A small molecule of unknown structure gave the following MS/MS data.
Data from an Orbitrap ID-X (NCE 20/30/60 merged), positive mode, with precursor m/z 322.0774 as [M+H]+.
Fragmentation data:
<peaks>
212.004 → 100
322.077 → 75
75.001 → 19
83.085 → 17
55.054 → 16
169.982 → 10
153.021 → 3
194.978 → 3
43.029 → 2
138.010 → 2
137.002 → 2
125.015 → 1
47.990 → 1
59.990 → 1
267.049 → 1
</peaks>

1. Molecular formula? C15H16ClN3OS
2. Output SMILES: O=C(Nc1nnc(-c2ccccc2Cl)s1)C1CCCCC1
